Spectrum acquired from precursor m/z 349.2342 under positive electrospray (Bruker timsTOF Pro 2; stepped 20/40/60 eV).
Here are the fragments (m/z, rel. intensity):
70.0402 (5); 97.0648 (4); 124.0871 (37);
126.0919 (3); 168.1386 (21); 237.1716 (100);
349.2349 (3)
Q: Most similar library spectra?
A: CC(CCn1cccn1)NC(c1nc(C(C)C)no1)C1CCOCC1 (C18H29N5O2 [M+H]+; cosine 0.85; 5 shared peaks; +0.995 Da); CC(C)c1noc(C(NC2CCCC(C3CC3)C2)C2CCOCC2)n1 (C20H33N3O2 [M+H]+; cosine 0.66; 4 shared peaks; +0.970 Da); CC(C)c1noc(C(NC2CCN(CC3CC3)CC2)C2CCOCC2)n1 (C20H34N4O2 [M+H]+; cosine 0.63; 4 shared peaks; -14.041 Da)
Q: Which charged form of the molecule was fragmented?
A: [M+H]+
Q: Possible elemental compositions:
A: C12H29ClN10 (+1.2 ppm), C17H28N6O2 (-1.3 ppm), C15H27F3N6 (+5.7 ppm), C21H32O4 (-9.0 ppm); 20 CHNOPSFCl formulas within 10 ppm
Q: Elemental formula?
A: C17H28N6O2
Q: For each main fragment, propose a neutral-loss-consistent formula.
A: 237.1716 C12H21N4O+; 168.1386 C10H18NO+; 124.0871 C6H10N3+; 97.0648 C6H9O+; 70.0402 C2H4N3+
Q: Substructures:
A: secondary amine
Q: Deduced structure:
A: CC(CCn1cncn1)NC(c1nc(C(C)C)no1)C1CCOCC1
